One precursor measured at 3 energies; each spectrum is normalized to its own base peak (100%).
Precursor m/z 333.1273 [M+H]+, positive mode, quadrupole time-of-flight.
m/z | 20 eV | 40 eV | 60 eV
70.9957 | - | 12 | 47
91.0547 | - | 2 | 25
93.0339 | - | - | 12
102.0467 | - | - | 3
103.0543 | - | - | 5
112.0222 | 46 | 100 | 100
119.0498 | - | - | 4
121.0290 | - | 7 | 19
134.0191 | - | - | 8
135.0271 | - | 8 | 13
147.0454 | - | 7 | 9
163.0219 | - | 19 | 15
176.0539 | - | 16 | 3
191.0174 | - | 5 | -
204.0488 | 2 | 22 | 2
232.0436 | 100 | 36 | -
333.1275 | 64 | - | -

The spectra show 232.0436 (C12H10NO2S+) as the strongest signal at low energy, with 112.0222 (C5H6NS+) taking its place at high energy.
1. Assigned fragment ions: 232.0436 C12H10NO2S+, 204.0488 C11H10NOS+, 176.0539 C10H10NS+, 121.0290 C7H5O2+, 112.0222 C5H6NS+, 93.0339 C6H5O+, 91.0547 C7H7+
2. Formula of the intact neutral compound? C17H20N2O3S
3. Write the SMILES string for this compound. n1c(COc2cccc(C(=O)NCC3CCOC3)c2)csc1C
